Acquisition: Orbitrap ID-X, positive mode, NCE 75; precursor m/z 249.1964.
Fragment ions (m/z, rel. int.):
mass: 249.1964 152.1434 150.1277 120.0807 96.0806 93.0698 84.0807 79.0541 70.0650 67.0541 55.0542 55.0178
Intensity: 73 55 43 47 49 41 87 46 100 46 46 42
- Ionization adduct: [M+H]+
- From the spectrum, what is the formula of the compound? C15H24N2O
- Annotate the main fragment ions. 152.1434 C10H18N+, 120.0807 C8H10N+, 96.0806 C6H10N+, 84.0807 C5H10N+, 70.0650 C4H8N+
- Anyone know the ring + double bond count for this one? 5
- Ontology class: Matrine alkaloids
- Biosynthetic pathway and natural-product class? Alkaloids > Lysine alkaloids > Quinolizidine alkaloids
- Assigned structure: O=C1CCCC2C3CCCN4CCCC(CN12)C34
- Has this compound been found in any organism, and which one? Sophora flavescens, Sophora alopecuroides, Sophora tonkinensis, Sophora pachycarpa and others
